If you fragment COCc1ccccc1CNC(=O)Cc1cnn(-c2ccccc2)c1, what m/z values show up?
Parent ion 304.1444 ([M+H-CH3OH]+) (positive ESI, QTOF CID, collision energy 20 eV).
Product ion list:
120.081 100 C8H10N+
157.076 30 C10H9N2+
185.071 5 C11H9N2O+
232.112 3
245.108 17
259.123 8
260.115 4
304.145 67 C19H18N3O+
